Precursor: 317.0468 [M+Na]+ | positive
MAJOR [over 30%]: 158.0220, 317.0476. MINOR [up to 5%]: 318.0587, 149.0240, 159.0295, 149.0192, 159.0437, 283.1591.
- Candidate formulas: C14H12ClFN2O2 (+1.5 ppm), C6H16ClFN4O4S (+3.7 ppm), C9H12ClF5N2O (+5.9 ppm); 62 CHNOPSFCl formulas within 10 ppm
- Predicted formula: C14H12ClFN2O2
- Suggested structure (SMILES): Cc1ccc(C(=O)N(C)c2ccc(F)c(Cl)c2)c(=O)[nH]1
- MS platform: Bruker timsTOF Pro 2
- CE: 20 eV
- CCS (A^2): 172.5
